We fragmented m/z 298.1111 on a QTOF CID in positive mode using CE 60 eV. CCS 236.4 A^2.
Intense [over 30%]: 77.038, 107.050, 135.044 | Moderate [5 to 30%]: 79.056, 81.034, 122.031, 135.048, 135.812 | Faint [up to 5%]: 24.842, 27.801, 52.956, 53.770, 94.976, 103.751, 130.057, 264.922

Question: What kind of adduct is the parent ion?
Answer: [M+H]+
Question: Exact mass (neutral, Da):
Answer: 297.1035
Question: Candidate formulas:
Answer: C12H13F2N5O2 (+0.3 ppm), C14H19NO4S (+1.2 ppm), C17H16ClN3 (+1.8 ppm), C6H15F4N5O4 (-7.4 ppm); 32 CHNOPSFCl formulas within 10 ppm
Question: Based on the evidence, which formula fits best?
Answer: C14H19NO4S
Question: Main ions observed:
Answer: 135.048 C5H11O2S+, 135.044 C8H7O2+, 107.050 C7H7O+, 81.034 C5H5O+, 79.056 C6H7+, 77.038 C6H5+
Question: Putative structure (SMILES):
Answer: Cc1ccc(O)c(C(=O)N2CCC(C)S(=O)(=O)CC2)c1
Question: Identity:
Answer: 4-(2-hydroxy-5-methylbenzoyl)-7-methyl-1lambda6,4-thiazepane-1,1-dione
